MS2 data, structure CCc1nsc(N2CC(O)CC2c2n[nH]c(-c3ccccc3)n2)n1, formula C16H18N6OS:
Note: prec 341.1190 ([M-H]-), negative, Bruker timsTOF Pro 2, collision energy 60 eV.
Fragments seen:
[170.072:100][C10H8N3-] [157.065:19] [116.049:9] [194.074:5] [115.055:5] [142.066:5] [182.073:3] [198.063:2]
Collision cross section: 206.4
